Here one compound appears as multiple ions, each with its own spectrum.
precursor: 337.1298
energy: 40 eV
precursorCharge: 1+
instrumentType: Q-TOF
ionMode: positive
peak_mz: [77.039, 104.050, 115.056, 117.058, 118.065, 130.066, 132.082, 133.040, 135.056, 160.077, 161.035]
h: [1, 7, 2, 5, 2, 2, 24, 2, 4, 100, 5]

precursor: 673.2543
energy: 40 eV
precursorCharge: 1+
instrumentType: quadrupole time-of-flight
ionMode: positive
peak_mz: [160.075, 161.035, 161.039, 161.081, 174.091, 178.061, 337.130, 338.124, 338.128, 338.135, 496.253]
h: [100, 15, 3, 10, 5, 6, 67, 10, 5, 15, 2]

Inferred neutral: 336.1225 from 337.1298 as [M+H]+; 336.1235 from 673.2543 as [2M+H]+
FORMULA: C18H16N4O3
FRAGMENTS: from the [M+H]+ precursor, 161.035 C8H5N2O2+; 160.077 C10H10NO+; 132.082 C9H10N+; 117.058 C8H7N+; 104.050 C7H6N+
NAME: 2-oxo-N-(5-oxo-1-phenylpyrrolidin-3-yl)-2,3-dihydro-1H-1,3-benzodiazole-5-carboxamide
SMILES: O=C(NC1CC(=O)N(c2ccccc2)C1)c1ccc2[nH]c(=O)[nH]c2c1
